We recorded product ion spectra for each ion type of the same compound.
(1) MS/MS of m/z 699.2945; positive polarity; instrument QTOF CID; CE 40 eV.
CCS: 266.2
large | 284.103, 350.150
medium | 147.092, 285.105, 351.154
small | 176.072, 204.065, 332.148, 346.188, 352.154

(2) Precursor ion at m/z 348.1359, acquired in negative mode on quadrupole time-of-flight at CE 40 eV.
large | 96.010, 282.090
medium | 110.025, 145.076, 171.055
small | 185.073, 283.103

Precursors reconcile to 349.1436 from 699.2945 as [2M+H]+, 349.1432 from 348.1359 as [M-H]-.
Based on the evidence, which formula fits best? C20H19N3O3
Main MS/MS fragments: from the [M-H]- precursor, 282.090 C15H12N3O3-; 171.055 C10H7N2O-; 145.076 C9H9N2-; 110.025 C5H4NO2-; 96.010 C4H2NO2-
In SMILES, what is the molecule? Cc1cc2cc(NC(=O)CN3C(=O)C4C5C=CC(C5)C4C3=O)ccc2[nH]1
Identified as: 2-{3,5-dioxo-4-azatricyclo[5.2.1.0,2,6]dec-8-en-4-yl}-N-(2-methyl-1H-indol-5-yl)acetamide
